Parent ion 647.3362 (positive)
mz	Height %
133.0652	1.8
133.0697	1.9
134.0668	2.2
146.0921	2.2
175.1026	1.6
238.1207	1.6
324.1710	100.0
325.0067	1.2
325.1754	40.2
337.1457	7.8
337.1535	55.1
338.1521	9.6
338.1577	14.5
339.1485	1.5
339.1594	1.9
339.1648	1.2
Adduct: [2M+H]+
Formula: C19H21N3O2
Fragments: 324.1710 C19H22N3O2+
Smiles: Cc1ccc(C(=O)Nc2ccccc2CN2CCNC2=O)c(C)c1
Name: 2,4-dimethyl-N-{2-[(2-oxoimidazolidin-1-yl)methyl]phenyl}benzamide
Instrument: Bruker timsTOF Pro 2
Collision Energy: 20 eV
Ccs: 260.3
